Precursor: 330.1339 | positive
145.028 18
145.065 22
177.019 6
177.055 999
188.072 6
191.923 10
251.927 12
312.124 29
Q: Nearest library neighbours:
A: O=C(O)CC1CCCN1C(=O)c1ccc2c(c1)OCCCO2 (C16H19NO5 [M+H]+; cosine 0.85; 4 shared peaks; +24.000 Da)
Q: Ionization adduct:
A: [M+H]+
Q: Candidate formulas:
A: C9H21FN5O5P (+0.6 ppm), C18H19NO5 (+0.9 ppm), C16H21F2NO2S (+1.6 ppm); 22 CHNOPSFCl formulas within 5 ppm
Q: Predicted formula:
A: C18H19NO5
Q: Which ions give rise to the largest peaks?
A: 177.055 C10H9O3+
Q: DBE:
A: 10
Q: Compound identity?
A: N-Feruloyloctopamine
Q: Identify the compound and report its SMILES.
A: COc1cc(C=CC(=O)NCC(O)c2ccc(O)cc2)ccc1O
Q: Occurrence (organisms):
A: Solanum melongena, Caroxylon tetrandrum, Solanum tuberosum and 2 more
Q: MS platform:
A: Orbitrap ID-X
Q: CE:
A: 20% (normalized)
